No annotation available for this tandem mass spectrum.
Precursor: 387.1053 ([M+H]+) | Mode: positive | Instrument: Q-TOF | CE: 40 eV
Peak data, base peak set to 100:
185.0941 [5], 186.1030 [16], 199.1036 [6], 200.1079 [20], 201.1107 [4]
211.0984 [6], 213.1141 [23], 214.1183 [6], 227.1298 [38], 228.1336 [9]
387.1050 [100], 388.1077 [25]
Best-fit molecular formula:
C19H19ClN4OS
Can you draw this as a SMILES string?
c1cc(-c2nc(C)c(C)c(N3CCOC(c4ccc(Cl)s4)C3)n2)ccn1
